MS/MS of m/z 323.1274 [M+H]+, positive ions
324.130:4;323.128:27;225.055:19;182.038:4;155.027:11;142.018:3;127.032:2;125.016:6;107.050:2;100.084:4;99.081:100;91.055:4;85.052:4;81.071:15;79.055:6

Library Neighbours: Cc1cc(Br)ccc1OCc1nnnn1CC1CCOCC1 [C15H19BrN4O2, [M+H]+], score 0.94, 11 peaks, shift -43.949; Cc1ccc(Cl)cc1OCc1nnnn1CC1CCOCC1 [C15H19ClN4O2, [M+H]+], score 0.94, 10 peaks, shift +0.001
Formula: C15H19ClN4O2
Fragments: 225.055 C9H10ClN4O+; 155.027 C8H8ClO+; 125.016 C7H6Cl+; 99.081 C6H11O+; 81.071 C6H9+
Diagnostic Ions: 125.016 = chlorobenzyl
Smiles: Cc1ccc(OCc2nnnn2CC2CCOCC2)c(Cl)c1
Instrument: Bruker timsTOF Pro 2
Collision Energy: 20/40/60 eV combined
Ccs: 176.8
